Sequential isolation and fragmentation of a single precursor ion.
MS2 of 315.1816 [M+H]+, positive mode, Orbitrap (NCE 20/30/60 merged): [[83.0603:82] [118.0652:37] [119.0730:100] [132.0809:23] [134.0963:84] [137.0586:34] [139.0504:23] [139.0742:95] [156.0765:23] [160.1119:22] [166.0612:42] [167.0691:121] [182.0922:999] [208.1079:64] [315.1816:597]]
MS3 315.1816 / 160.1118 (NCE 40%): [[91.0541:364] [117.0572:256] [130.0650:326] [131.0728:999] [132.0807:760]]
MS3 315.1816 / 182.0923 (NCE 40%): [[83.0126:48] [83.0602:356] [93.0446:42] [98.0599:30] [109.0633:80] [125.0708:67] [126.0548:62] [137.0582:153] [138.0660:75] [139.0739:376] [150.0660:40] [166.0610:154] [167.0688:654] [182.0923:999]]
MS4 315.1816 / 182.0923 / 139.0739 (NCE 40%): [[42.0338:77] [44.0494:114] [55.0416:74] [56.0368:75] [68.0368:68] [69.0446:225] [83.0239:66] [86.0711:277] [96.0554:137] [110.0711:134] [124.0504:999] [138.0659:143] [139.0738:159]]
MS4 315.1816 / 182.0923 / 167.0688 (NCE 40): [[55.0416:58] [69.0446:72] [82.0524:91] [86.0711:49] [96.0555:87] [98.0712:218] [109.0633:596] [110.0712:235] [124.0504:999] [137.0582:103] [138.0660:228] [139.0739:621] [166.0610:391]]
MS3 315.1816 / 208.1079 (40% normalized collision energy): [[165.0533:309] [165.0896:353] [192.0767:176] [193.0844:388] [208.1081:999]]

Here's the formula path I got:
C17H23N4O2+, minus C6H9N3O2 gives C11H14N+
C17H23N4O2+, minus C9H11N gives C8H12N3O2+, minus C2H3O gives C6H9N3O+
C17H23N4O2+, minus C9H11N gives C8H12N3O2+, minus CH3 gives C7H9N3O2+
C17H23N4O2+, minus C7H9N gives C10H14N3O2+
{"formula": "C17H22N4O2", "smiles": "COc1cc(OC)nc(N2CCN(c3cccc(C)c3)CC2)n1"}
